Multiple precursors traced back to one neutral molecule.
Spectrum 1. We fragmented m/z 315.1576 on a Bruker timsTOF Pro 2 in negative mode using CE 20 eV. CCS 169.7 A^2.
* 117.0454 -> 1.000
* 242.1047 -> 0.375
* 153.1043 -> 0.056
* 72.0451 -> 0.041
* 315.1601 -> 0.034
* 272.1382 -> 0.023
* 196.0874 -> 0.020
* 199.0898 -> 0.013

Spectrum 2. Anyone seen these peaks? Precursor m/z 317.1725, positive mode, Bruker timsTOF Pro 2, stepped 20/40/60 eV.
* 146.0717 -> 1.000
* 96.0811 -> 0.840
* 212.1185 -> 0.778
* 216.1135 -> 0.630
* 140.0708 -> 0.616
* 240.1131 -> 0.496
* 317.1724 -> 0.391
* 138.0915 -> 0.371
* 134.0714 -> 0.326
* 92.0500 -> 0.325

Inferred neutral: 316.1649 from 315.1576 as [M-H]-; 316.1652 from 317.1725 as [M+H]+
1. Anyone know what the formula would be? C15H20N6O2
2. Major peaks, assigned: from the [M+H]+ precursor, 140.0708 C7H10NO2+, 138.0915 C8H12NO+, 96.0811 C6H10N+, 92.0500 C6H6N+
3. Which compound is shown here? 2-[3-hydroxy-1-(1-phenyl-1H-1,2,3,4-tetrazol-5-yl)piperidin-3-yl]-N-methylacetamide
4. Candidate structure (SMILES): CNC(=O)CC1(O)CCCN(c2nnnn2-c2ccccc2)C1
